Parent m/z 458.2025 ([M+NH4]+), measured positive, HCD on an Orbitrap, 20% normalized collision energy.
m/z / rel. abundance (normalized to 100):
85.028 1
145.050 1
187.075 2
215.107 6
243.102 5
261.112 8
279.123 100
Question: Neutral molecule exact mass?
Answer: 440.1682
Question: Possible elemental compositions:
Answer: C17H25ClN8O4 (-0.1 ppm), C21H28O10 (+1.0 ppm), C13H29ClF3N6O3P (+1.7 ppm), C11H30Cl2N8O6 (+4.9 ppm); 113 CHNOPSFCl formulas within 5 ppm
Question: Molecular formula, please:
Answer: C21H28O10
Question: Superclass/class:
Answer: Carbohydrates and carbohydrate conjugates
Question: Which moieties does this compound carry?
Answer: lactone; ketone; alcohol; glycoside
Question: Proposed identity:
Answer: Cichorioside B
Question: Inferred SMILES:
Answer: CC1=C2C(=O)C=C(COC3OC(CO)C(O)C(O)C3O)C2C2OC(=O)C(C)C2C(O)C1
Question: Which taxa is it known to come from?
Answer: Cichorium intybus, Cichorium endivia, Mulgedium pulchellum and 5 more
